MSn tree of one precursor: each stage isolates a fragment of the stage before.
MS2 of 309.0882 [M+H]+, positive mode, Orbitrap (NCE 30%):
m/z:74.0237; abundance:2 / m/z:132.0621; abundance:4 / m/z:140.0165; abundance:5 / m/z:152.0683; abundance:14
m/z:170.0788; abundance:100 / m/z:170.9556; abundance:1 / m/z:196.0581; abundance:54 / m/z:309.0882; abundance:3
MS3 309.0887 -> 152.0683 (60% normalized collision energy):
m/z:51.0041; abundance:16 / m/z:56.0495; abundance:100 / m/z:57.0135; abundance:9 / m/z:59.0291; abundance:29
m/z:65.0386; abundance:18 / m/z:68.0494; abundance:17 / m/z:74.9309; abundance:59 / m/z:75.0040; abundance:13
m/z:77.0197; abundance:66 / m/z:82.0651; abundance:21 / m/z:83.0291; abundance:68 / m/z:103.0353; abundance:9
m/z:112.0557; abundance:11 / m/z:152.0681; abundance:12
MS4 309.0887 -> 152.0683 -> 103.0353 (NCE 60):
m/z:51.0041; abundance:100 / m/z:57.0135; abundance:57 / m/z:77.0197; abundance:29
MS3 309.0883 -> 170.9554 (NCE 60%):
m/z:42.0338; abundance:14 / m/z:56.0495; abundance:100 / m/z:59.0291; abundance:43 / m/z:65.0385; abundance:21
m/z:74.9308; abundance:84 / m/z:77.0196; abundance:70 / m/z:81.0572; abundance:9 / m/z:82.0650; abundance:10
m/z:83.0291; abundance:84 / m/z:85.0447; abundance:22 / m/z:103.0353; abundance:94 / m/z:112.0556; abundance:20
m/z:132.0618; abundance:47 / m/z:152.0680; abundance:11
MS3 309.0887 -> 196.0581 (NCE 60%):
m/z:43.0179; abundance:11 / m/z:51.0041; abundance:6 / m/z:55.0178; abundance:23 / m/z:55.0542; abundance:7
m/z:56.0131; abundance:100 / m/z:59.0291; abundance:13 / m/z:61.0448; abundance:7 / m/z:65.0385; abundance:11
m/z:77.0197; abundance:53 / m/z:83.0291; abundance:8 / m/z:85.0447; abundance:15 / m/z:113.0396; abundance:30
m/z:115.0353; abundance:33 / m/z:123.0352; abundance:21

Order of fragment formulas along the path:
C12H16F3N2O2S+ -(C6H7NO2S)-> C6H9F3N+ -(CH4FN)-> C5H5F2+
C12H16F3N2O2S+ -(C5H7NS)-> C7H9F3NO2+
- Chemical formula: C12H15F3N2O2S
- Any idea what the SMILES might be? Cc1cscc1NC(=O)N1CCC(O)(C(F)(F)F)CC1
